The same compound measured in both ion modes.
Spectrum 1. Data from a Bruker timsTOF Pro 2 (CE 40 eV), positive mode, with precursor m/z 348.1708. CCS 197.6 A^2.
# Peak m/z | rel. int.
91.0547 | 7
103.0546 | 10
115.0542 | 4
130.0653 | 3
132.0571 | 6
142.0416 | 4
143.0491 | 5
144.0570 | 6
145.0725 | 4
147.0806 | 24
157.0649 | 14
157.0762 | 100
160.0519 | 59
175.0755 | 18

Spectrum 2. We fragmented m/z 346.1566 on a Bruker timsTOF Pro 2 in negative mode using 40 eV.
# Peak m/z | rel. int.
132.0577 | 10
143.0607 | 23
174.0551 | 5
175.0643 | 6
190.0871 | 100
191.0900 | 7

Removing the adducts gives 347.1635 from 348.1708 as [M+H]+; 347.1639 from 346.1566 as [M-H]-.
- What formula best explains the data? C21H21N3O2
- What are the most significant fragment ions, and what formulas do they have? from the [M-H]- precursor, 190.0871 C11H12NO2-, 175.0643 C10H9NO2-, 174.0551 C10H8NO2-, 143.0607 C9H7N2-, 132.0577 C7H6N3-
- Structure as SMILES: COc1ccc(C2CC2C(=O)NCc2ncc(-c3ccccc3)[nH]2)cc1
- Annotated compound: 2-(4-methoxyphenyl)-N-[(5-phenyl-1H-imidazol-2-yl)methyl]cyclopropane-1-carboxamide
